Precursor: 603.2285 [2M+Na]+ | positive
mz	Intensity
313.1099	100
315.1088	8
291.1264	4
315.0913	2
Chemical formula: C14H18N4OS
Identify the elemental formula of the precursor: C28H36N8NaO2S2+
Instrument: Bruker timsTOF Pro 2
Collision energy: 20 eV
CCS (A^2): 229.7
